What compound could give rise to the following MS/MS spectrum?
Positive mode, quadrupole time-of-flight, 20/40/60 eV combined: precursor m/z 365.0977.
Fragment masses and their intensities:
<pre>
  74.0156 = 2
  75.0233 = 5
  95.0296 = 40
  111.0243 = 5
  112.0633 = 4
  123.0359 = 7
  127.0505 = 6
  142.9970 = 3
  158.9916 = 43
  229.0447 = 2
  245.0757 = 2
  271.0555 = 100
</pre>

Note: [M+H]+ assumed; M = 365.0977 - 1.0073 = 364.0904 Da.
Elemental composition C17H17FN2O4S (+3.1 ppm, RDBE 10), picked from 137 formulas within 10 ppm.
Key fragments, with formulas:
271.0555 C11H12FN2O3S+, loss of C6H6O
158.9916 C6H4FO2S+, loss of C11H14N2O2
127.0505 C5H7N2O2+, loss of C12H11FO2S
95.0296 C6H4F+, loss of C11H14N2O4S
75.0233 C6H3+, loss of C11H15FN2O4S
Which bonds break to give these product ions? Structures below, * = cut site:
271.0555 *C(=O)N1CCN(S(=O)(=O)c2ccccc2F)CC1
158.9916 *S(=O)(=O)c1ccccc1F
127.0505 *OC(=O)N1CCN(*)CC1
95.0296 *c1ccccc1F
These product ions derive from O=C(Oc1ccccc1)N1CCN(S(=O)(=O)c2ccccc2F)CC1, molecular formula C17H17FN2O4S.
